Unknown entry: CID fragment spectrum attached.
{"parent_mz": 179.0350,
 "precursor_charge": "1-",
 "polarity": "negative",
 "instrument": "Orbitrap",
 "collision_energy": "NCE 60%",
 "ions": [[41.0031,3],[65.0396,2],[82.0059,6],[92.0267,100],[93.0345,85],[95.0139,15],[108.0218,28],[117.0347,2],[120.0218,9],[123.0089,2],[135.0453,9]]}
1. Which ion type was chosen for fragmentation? [M-H]-
2. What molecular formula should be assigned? C9H8O4
3. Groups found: carboxylic acid; ketone; phenol; benzene ring
4. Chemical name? 5-Acetylsalicylic acid
5. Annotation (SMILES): CC(=O)c1ccc(O)c(C(=O)O)c1
